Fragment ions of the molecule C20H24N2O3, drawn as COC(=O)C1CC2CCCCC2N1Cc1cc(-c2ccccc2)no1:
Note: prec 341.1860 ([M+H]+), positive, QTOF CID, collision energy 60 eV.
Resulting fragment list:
77.0392, 96 [C6H5+] | 79.0549, 39 [C6H7+] | 81.0704, 30 [C6H9+] | 88.0398, 11 [C3H6NO2+] | 91.0545, 37 [C7H7+] | 95.0861, 15 [C7H11+] | 102.0557, 27 [C4H8NO2+] | 103.0550, 38 [C8H7+] |
104.0505, 62 | 105.0341, 37 [C7H5O+] | 107.0861, 12 [C8H11+] | 109.1020, 21 [C8H13+] | 119.0864, 12 [C9H11+] | 128.0502, 13 [C9H6N+] | 128.0636, 12 | 130.0659, 100 [C9H8N+] |
136.1129, 61 [C9H14N+] | 144.0450, 18 [C9H6NO+] | 158.0610, 62 [C10H8NO+] | 168.1394, 23 [C10H18NO+]
